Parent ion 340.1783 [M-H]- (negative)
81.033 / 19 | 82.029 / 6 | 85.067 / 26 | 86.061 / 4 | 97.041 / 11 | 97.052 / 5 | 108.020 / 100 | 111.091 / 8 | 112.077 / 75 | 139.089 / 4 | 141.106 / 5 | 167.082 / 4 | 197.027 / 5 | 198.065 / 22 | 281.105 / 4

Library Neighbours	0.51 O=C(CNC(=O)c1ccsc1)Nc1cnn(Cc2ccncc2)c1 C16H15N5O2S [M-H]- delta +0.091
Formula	C18H23N5O2
Precursor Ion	C18H22N5O2-
Smiles	c1ccccc1Cn1ccc(NC(=O)N2CCNC(=O)C2C(C)C)n1
Instrument	Bruker timsTOF Pro 2
Collision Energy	60 eV
Ccs	192.8
